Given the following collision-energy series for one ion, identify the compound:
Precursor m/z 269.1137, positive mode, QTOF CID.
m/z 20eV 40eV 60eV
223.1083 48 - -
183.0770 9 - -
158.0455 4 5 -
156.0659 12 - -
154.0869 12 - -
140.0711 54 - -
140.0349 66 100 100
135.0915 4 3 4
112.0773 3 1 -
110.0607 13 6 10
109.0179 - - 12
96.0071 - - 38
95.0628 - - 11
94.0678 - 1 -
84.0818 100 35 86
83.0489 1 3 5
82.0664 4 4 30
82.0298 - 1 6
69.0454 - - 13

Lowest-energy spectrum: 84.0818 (C5H10N+) on top. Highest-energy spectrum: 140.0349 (C6H6NO3+) on top.
1. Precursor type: [M+H]+
2. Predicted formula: C12H16N2O5
3. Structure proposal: COCc1cc(C(=O)N(C2CC2)C(C)C(=O)O)no1
